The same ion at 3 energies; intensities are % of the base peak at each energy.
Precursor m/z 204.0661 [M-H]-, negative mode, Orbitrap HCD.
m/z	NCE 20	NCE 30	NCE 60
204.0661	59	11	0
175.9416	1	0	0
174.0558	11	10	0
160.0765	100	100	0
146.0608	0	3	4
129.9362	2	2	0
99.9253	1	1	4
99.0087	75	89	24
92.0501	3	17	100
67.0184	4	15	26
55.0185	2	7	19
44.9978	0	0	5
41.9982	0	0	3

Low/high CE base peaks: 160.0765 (C10H10NO-) / 92.0501 (C6H6N-).
fragments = 174.0558 C10H8NO2-; 160.0765 C10H10NO-; 99.0087 C4H3O3-; 92.0501 C6H6N-; 67.0184 C4H3O-; 55.0185 C3H3O-
formula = C11H11NO3
smiles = O=C(O)C1CC(=O)N(c2ccccc2)C1
